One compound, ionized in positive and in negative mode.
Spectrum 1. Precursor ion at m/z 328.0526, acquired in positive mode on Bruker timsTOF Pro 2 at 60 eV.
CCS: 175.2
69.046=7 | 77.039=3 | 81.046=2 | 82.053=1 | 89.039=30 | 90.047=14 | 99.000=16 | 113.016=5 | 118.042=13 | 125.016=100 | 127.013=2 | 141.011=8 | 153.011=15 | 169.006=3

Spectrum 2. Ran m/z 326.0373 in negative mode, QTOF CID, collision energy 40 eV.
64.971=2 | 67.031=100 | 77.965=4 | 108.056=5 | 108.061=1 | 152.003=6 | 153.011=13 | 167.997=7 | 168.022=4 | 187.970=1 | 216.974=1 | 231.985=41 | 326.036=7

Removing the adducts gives 327.0453 from 328.0526 as [M+H]+; 327.0446 from 326.0373 as [M-H]-.
Which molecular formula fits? C13H14ClN3O3S
Fragment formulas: from the [M+H]+ precursor, 153.011 C8H6ClO+, 125.016 C7H6Cl+, 99.000 C5H4Cl+, 90.047 C7H6+, 89.039 C7H5+
What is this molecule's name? 5-chloro-N-[2-(1H-imidazol-1-yl)ethyl]-2,3-dihydro-1-benzofuran-7-sulfonamide
Best-matching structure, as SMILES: O=S(=O)(NCCn1ccnc1)c1cc(Cl)cc2c1OCC2
